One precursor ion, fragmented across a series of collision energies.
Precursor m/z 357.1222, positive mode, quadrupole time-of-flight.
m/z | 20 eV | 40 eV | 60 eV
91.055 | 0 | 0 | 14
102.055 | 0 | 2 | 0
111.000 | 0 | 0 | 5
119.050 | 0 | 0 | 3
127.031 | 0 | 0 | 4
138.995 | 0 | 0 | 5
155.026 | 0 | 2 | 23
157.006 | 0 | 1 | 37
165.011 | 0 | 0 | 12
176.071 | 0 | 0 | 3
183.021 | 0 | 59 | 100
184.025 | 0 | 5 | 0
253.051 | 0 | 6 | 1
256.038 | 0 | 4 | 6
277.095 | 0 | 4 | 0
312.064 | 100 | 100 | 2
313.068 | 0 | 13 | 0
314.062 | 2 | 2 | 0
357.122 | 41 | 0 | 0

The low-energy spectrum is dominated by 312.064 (C14H15ClNO5+), the high-energy spectrum by 183.021 (C9H8ClO2+).
Q: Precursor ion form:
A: [M+H]+
Q: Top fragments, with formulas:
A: 312.064 C14H15ClNO5+; 183.021 C9H8ClO2+; 165.011 C9H6ClO+; 157.006 C7H6ClO2+; 155.026 C8H8ClO+; 91.055 C7H7+
Q: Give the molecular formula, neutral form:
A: C16H21ClN2O5
Q: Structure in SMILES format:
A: CN(C)CCN(CC(=O)O)C(=O)Cc1cc(Cl)c2c(c1)OCCO2
